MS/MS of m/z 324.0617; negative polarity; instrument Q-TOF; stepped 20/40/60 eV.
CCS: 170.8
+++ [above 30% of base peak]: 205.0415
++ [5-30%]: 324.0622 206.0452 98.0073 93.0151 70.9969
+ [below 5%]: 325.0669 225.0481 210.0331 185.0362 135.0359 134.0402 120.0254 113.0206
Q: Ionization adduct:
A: [M-H]-
Q: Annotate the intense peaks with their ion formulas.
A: 205.0415 C10H6FN2O2-, 98.0073 C4H4NS-, 93.0151 C6H2F-
Q: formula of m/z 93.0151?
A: C6H2F-
Q: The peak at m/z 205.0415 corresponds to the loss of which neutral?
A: C4H6FNS
Q: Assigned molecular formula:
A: C14H13F2N3O2S
Q: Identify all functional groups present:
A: amide, benzene ring, thiazole, aryl fluoride
Q: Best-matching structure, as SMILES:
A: Cc1ncsc1C(=O)NCCNC(=O)c1ccc(F)cc1F
